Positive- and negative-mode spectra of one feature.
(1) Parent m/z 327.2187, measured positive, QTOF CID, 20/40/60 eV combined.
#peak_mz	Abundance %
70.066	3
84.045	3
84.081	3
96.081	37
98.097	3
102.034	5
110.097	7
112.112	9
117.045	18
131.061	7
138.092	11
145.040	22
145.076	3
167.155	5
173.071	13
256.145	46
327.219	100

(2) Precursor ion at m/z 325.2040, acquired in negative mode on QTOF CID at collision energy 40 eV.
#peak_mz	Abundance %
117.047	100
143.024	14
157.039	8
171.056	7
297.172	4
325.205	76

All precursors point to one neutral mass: 326.2114 from 327.2187 as [M+H]+; 326.2113 from 325.2040 as [M-H]-.
Question: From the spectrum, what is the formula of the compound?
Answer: C19H26N4O
Question: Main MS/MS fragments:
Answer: from the [M+H]+ precursor, 256.145 C15H18N3O+; 173.071 C10H9N2O+; 145.040 C8H5N2O+; 117.045 C7H5N2+; 96.081 C6H10N+
Question: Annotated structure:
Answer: N#Cc1cccc(NC(=O)CCN2CCC(N3CCCC3)CC2)c1
